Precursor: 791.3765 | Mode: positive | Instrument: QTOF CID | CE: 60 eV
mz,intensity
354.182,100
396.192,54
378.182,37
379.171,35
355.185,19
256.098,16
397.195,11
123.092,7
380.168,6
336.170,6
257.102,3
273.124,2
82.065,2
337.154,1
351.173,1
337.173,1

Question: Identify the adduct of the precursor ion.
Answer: [2M+H]+
Question: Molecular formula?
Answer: C22H25N3O4
Question: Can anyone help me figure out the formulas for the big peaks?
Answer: 396.192 C22H26N3O4+; 378.182 C22H24N3O3+; 354.182 C20H24N3O3+
Question: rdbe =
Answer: 12
Question: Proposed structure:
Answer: c12cc(C(=O)N3C4CCC3CC(=O)NC4)ccc1C(=O)N(C1CCCCC1)C2=O
